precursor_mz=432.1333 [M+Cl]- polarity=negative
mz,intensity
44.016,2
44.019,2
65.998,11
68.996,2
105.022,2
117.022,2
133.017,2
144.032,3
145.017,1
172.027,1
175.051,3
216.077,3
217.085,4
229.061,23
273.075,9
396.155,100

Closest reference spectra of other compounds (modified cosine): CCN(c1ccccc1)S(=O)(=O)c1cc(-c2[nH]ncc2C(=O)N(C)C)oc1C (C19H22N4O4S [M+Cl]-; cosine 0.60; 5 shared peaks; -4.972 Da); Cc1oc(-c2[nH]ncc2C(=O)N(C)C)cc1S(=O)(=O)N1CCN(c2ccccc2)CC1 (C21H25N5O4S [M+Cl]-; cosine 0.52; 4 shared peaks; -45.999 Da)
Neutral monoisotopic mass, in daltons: 397.1638
Formulas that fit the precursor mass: C21H23N3O5 (+0.3 ppm), C14H28F4NO5P (-0.6 ppm), C21H29ClFNOS (-0.9 ppm), C14H26ClF2N7S (+3.0 ppm), C18H30ClF2NO2S (-3.7 ppm); 55 CHNOPSFCl formulas within 5 ppm
Composition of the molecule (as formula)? C21H23N3O5
Main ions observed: 396.155 C21H22N3O5-; 229.061 C12H9N2O3-; 217.085 C11H11N3O2-; 216.077 C11H10N3O2-; 65.998 C3NO-
What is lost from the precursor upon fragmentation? ClH (hydrogen chloride) to 396.155
Can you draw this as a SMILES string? CCC(Nc1c(Nc2cccc(C(=O)N(C)C)c2O)c(=O)c1=O)c1ccc(C)o1
Exam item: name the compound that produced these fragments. Navarixin
Instrument: Orbitrap ID-X, MSn scans merged into one pseudo-MS2
Which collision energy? NCE 15/20/40/60 merged
